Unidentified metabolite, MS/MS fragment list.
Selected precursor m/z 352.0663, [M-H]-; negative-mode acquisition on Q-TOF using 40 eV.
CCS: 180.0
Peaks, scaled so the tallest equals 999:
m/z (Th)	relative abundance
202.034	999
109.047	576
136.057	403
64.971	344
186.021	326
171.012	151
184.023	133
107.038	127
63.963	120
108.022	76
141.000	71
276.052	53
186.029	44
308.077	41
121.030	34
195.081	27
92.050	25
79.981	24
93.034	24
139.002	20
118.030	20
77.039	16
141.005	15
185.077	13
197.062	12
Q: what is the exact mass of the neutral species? 353.0733. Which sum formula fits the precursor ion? C16H15FNO5S-. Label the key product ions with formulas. 202.034 C8H9FNO2S-; 171.012 C7H7O3S-; 136.057 C8H7FN-; 109.047 C7H6F-; 64.971 HO2S-. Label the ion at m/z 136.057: C8H7FN-. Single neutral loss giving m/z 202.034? C8H6O3. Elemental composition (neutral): C16H16FNO5S. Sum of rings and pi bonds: 9. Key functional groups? carboxylic acid, methoxy, sulfonamide, benzene ring, aryl fluoride. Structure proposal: COc1ccc(C(=O)O)cc1S(=O)(=O)NCCc1ccc(F)cc1.
